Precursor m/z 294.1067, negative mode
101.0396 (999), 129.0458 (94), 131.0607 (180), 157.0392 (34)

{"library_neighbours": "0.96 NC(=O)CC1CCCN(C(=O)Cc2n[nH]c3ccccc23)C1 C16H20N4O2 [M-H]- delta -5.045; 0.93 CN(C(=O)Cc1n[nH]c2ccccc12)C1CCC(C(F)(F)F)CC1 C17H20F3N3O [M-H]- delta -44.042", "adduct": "[M-H]-", "candidate_formulas": "C9H18F5N3S (-0.6 ppm), C15H19FNO2P (+0.8 ppm), C14H15F2N3O2 (+2.5 ppm), C12H20F2NO3P (-3.1 ppm), C9H15F6N3O (+6.9 ppm); 28 CHNOPSFCl formulas within 10 ppm", "formula": "C14H15F2N3O2", "fragments": "157.0392 C9H5N2O-, 131.0607 C8H7N2-, 129.0458 C8H5N2-", "name": "1-[(3S)-3-(difluoromethoxy)pyrrolidin-1-yl]-2-(1H-indazol-3-yl)ethan-1-one", "smiles": "O=C(Cc1n[nH]c2ccccc12)N1CCC(OC(F)F)C1", "instrument": "Bruker timsTOF Pro 2", "collision_energy": "60 eV", "ccs": "159.4"}
